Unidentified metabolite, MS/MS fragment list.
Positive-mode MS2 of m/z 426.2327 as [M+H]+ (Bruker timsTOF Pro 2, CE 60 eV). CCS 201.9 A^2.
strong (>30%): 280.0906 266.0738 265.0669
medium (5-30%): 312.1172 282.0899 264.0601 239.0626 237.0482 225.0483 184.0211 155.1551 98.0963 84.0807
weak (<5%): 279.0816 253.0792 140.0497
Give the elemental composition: C23H31N5OS. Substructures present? methoxy, tertiary amine, aniline nitrogen, benzene ring, piperazine, thiophene, pyrimidine. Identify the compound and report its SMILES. CCN1CCN(C(C)CNc2nc(COC)nc3scc(-c4ccccc4)c23)CC1.
